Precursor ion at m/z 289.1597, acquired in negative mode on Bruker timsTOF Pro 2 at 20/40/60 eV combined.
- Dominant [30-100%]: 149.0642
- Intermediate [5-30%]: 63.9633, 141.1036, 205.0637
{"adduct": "[M-H]-", "neutral_mass": "290.1664", "formula": "C13H26N2O3S", "groups": "amide, sulfonamide, piperidine", "smiles": "CNC(=O)C1CCCCN1S(=O)(=O)CCC(C)(C)C", "name": "1-(3,3-dimethylbutanesulfonyl)-N-methylpiperidine-2-carboxamide"}
